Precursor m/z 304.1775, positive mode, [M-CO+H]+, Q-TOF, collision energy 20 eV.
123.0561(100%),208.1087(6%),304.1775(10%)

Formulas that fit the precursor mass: C16H21N5O3 (+2.1 ppm), C14H23F2N5S (+2.8 ppm), C14H18FN9 (-5.4 ppm); 35 CHNOPSFCl formulas within 10 ppm
Proposed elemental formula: C16H21N5O3
Annotate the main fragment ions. 208.1087 C10H14N3O2+; 123.0561 C6H7N2O+
What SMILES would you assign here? CN1C(=O)CC(NCC(=O)NCc2ccco2)C1c1ccnn1C
